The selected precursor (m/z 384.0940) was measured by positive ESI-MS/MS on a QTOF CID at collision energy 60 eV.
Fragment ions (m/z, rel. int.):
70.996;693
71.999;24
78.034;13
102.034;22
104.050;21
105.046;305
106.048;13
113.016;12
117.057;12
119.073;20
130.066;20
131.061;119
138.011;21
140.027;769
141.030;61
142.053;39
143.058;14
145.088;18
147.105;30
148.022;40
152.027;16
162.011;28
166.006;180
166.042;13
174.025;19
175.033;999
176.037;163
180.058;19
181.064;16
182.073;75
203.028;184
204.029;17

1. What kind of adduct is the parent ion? [M+H]+
2. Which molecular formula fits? C20H18ClN3OS
3. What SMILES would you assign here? O=C(Cc1csc(-c2cccnc2)n1)N1CCCCc2cc(Cl)ccc21
